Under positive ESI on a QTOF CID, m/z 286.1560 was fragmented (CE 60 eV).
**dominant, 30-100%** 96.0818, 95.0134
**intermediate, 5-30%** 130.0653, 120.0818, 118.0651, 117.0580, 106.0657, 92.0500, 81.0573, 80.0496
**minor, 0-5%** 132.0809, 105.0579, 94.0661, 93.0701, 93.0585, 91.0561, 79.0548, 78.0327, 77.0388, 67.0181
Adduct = [M+H]+
Formula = C16H19N3O2
Groups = amide; tertiary amine; pyridine; pyrrolidine; furan
Smiles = c1cocc1C(=O)NCC1CCN(C)C1c1cccnc1
